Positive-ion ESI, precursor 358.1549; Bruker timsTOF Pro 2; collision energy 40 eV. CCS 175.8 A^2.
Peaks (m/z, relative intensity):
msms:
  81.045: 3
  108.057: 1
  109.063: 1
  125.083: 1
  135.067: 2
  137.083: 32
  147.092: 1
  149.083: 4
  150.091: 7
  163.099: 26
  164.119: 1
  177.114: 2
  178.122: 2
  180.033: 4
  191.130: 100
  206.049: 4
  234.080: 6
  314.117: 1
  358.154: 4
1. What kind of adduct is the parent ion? [M+H]+
2. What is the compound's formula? C17H20ClN7
3. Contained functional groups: aniline nitrogen, nitrile, pyridine, pyrrolidine, pyrimidine, aryl chloride
4. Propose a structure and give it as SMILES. CNc1cc(N2CCCC2CNc2nc(C)c(C#N)cc2Cl)ncn1
5. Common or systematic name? 5-chloro-2-methyl-6-[({1-[6-(methylamino)pyrimidin-4-yl]pyrrolidin-2-yl}methyl)amino]pyridine-3-carbonitrile
